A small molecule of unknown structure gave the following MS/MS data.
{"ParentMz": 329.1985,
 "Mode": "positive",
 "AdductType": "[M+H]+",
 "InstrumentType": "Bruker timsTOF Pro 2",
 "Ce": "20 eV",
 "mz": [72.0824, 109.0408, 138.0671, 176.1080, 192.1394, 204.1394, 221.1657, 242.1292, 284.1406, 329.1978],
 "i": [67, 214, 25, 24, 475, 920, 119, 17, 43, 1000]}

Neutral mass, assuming [M+H]+: 329.1985 - 1.0073 = 328.1912 Da.
Candidates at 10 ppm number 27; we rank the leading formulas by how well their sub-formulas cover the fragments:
C16H29N2O3P -1.1 ppm, 100%
C18H24N4O2 +4.0 ppm, 100%
C11H21FN10O +8.7 ppm, 100%
Fragment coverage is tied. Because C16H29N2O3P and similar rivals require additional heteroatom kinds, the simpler C18H24N4O2 is chosen (+4.0 ppm; RDBE 9).
Proposed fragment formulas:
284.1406 C16H18N3O2+, loss of dimethylamine or ethylamine (C2H7N)
221.1657 C13H21N2O+, loss of C5H4N2O
204.1394 C13H18NO+, loss of C5H7N3O
192.1394 C12H18NO+, loss of C6H7N3O
109.0408 C5H5N2O+, loss of C13H20N2O
72.0824 C4H10N+, loss of C14H15N3O2
Possible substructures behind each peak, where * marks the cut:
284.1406 *CCOC(CNC(=O)c1cn[nH]c1C)C(*)c1ccccc1
221.1657 *NCC1OCCN(CC)C1c1ccccc1
204.1394 *CC1OCCN(CC)C1c1ccccc1
192.1394 *C1OCCN(CC)C1c1ccccc1
Formula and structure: C18H24N4O2; C(C)N1CCOC(CNC(=O)c2cn[nH]c2C)C1c1ccccc1
